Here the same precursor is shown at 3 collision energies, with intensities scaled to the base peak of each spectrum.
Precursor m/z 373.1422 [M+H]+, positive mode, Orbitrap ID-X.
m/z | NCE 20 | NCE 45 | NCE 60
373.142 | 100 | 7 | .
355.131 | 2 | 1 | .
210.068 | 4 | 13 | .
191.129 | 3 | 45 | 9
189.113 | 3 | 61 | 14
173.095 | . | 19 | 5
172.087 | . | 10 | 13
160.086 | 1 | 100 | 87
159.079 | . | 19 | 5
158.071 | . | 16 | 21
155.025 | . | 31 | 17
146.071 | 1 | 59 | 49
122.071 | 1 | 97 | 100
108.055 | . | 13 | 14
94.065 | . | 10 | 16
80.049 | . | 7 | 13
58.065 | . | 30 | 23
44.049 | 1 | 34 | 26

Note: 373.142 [C19H22ClN4O2+] is the top peak at low CE, replaced by 122.071 [C6H8N3+] once the energy is high.
fragments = 210.068 C11H13ClNO+, 191.129 C10H15N4+, 189.113 C10H13N4+, 173.095 C10H11N3+, 172.087 C10H10N3+, 160.086 C9H10N3+, 159.079 C9H9N3+, 158.071 C9H8N3+
formula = C19H21ClN4O2
smiles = Cc1cc(OCC(=O)N2CC3CN(c4ncccn4)CC3C2)ccc1Cl
